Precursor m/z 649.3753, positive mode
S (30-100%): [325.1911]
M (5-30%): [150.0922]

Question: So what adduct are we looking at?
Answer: [2M+H]+
Question: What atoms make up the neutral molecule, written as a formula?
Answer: C20H24N2O2
Question: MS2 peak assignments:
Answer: 325.1911 C20H25N2O2+, 150.0922 C9H12NO+
Question: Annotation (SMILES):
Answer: Cc1ccccc1CC(C)NC(=O)NCC1COc2ccccc21
Question: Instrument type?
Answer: Bruker timsTOF Pro 2
Question: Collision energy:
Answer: 20 eV
Question: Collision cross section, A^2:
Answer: 250.3
